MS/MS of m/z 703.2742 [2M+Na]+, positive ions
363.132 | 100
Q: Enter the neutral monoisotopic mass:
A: 340.1423
Q: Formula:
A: C19H20N2O4
Q: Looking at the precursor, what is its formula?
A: C38H40N4NaO8+
Q: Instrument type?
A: Bruker timsTOF Pro 2
Q: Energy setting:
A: 20 eV
Q: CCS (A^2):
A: 257.4
